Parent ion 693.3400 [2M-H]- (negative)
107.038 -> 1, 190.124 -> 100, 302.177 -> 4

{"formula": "C19H25NO5", "rdbe": "8", "smiles": "O=C(O)C1(C(=O)Nc2cccc(OC3CCCCC3)c2)CCOCC1", "instrument": "Bruker timsTOF Pro 2", "collision_energy": "60 eV", "ccs": "256.8"}
